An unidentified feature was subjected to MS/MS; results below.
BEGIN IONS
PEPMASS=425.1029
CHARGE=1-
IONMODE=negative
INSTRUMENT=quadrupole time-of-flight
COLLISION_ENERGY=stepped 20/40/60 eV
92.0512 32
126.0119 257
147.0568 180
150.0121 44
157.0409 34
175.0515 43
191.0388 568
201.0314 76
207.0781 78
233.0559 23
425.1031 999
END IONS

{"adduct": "[M-H]-", "formula": "C21H19ClN4O4", "name": "methyl 2-({4-[1-(3-chlorophenyl)-5-methyl-1H-pyrazole-4-amido]phenyl}formamido)acetate", "smiles": "COC(=O)CNC(=O)c1ccc(NC(=O)c2cnn(-c3cccc(Cl)c3)c2C)cc1"}
